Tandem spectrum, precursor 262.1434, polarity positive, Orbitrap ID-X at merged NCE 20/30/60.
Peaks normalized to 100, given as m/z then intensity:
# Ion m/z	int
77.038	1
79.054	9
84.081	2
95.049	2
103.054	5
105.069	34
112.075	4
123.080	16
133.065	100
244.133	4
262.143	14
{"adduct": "[M+H]+", "formula": "C15H19NO3", "smiles": "C1CC(C(=O)O)CN(C(=O)c2cc(C)cc(C)c2)C1"}
